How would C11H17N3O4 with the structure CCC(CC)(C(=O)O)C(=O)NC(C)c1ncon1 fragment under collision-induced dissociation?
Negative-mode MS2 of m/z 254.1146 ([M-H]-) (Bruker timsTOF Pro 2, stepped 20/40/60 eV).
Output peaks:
**LARGE** 69.0101 [C2HN2O-]
**MEDIUM** 181.0856, 165.1058, 140.1088 [C8H14NO-], 210.1270 [C10H16N3O2-], 137.0692
**SMALL** 164.1165, 152.0824 [C7H10N3O-], 97.0405 [C4H5N2O-], 182.1310 [C9H16N3O-], 183.1141, 166.0600, 165.0678 [C8H9N2O2-]
